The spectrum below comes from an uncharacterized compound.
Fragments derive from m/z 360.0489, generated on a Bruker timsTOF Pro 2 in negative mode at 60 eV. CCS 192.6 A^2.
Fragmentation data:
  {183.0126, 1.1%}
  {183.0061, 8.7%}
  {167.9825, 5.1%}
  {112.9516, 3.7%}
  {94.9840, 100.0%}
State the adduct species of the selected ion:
[M-H]-
State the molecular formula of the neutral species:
C16H15N3O3S2
Annotated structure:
c12cc(NC(=O)c3cc4sc(N(C)C)nc4s3)ccc1OCCO2
